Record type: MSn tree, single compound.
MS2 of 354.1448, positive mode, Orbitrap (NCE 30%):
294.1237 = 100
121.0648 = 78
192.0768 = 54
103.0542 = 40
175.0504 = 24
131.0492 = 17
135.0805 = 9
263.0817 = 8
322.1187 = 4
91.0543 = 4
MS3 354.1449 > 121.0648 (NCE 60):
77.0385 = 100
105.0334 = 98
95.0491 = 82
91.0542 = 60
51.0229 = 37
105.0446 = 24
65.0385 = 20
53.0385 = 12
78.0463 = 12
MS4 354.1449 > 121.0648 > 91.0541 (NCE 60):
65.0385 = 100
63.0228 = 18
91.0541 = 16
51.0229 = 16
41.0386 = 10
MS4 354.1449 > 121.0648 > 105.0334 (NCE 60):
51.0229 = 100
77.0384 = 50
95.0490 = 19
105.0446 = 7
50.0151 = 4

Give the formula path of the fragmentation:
C19H20N3O4+ -(C11H11N3O3)-> C8H9O+ -(CH2O)-> C7H7+
C19H20N3O4+ -(C11H11N3O3)-> C8H9O+ -(CH4)-> C7H5O+
{"adduct": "[M+H]+", "formula": "C19H19N3O4", "smiles": "COC(=O)C(Cc1ccccc1)NC(=O)c1cc(C)nc2onc(C)c12"}
